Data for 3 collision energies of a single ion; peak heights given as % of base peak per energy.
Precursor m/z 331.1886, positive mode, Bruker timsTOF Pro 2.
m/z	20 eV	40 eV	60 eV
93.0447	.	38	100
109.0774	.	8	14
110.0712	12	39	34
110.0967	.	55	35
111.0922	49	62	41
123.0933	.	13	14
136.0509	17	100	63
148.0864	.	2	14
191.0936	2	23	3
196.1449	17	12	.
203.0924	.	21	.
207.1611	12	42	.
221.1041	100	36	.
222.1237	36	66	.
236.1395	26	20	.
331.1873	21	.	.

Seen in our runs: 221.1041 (C10H13N4O2+) tops the low-energy scan, 93.0447 (C5H5N2+) tops the high-energy scan.
1. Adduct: [M+H]+
2. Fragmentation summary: 222.1237 C11H16N3O2+; 221.1041 C10H13N4O2+; 203.0924 C10H11N4O+; 196.1449 C10H18N3O+; 191.0936 C9H11N4O+; 148.0864 C8H10N3+; 136.0509 C6H6N3O+; 123.0933 C7H11N2+
3. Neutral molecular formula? C16H22N6O2
4. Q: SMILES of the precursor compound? Cc1nccc(NC(=O)NC2CCOC2c2c(C)nn(C)c2C)n1
